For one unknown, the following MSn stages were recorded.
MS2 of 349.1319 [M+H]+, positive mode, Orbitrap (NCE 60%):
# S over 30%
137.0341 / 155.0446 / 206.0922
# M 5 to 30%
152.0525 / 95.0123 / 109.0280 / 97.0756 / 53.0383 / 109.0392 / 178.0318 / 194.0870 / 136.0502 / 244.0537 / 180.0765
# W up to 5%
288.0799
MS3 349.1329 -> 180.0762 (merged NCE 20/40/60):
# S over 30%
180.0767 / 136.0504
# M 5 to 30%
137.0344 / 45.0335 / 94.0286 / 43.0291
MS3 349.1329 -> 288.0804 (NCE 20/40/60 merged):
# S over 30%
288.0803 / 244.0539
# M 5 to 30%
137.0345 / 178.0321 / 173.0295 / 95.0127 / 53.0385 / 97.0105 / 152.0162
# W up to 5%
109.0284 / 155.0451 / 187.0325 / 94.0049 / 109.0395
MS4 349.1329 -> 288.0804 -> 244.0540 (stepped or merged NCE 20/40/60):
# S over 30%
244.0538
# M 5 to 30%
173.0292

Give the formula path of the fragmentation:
C16H21N4O3S+ -(C8H11NOS)-> C8H10N3O2+
C16H21N4O3S+ -(C2H7NO)-> C14H14N3O2S+
1. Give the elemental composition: C16H20N4O3S
2. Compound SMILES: Cn1nc(C(=O)N2CCN(CC(O)c3cccs3)CC2)ccc1=O
